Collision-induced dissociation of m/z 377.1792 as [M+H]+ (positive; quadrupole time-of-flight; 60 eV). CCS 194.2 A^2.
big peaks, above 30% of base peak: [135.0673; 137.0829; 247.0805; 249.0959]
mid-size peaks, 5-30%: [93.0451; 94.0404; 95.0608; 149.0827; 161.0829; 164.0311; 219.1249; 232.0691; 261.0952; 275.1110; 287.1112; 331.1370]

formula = C19H22F2N4O2
fragments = 287.1112 C15H13F2N4+, 275.1110 C14H13F2N4+, 261.0952 C13H11F2N4+, 249.0959 C12H11F2N4+, 247.0805 C12H9F2N4+, 232.0691 C12H8F2N3+, 164.0311 C9H4F2N+, 94.0404 C4H4N3+
rdbe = 10
smiles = Fc1ccc(C2CN(c3nccc(NC4CCCOC4)n3)CCO2)cc1F
name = 2-[2-(3,4-difluorophenyl)morpholin-4-yl]-N-(oxan-3-yl)pyrimidin-4-amine
